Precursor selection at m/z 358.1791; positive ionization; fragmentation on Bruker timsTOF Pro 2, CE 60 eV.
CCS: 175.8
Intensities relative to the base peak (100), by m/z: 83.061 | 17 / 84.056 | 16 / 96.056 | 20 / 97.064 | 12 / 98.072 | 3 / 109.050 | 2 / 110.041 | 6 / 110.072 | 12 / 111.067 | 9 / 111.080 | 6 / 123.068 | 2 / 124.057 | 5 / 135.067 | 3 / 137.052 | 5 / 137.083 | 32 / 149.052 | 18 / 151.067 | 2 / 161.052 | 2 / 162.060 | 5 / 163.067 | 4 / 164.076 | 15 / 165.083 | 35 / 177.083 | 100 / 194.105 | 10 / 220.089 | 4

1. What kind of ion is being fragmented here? [M+H]+
2. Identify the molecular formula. C17H20FN7O
3. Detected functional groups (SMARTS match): amide; secondary amine; benzene ring; imidazole; aryl fluoride
4. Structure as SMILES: Cc1nnc2n1CC(C(=O)NCCc1nc3ccc(F)cc3n1C)NC2
